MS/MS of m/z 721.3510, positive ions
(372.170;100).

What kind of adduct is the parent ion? [2M+Na]+. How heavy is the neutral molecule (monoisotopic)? 349.1802. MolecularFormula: C18H24FN3O3. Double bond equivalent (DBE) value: 8. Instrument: Bruker timsTOF Pro 2. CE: 20/40/60 eV combined. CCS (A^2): 255.6.
